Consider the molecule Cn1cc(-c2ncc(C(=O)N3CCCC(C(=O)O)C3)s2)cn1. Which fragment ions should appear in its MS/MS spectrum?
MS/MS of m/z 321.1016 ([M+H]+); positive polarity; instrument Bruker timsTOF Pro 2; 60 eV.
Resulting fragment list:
82.0657 45 = C5H8N+ / 84.0811 342 = C5H10N+ / 98.0064 188 / 107.0484 42 / 108.0561 196 / 110.0066 53 / 112.0223 47 / 120.0562 149 / 123.0015 72 = C5H3N2S+ / 124.0098 59 = C5H4N2S+ / 125.0176 1000 = C5H5N2S+ / 128.0711 44 = C6H10NO2+ / 137.0178 90 = C6H5N2S+ / 139.0335 57 = C6H7N2S+ / 150.0128 87 = C6H4N3S+ / 151.0200 89 / 164.0284 858 = C7H6N3S+ / 166.0442 230 = C7H8N3S+ / 192.0231 43 = C8H6N3OS+ / 192.0596 45
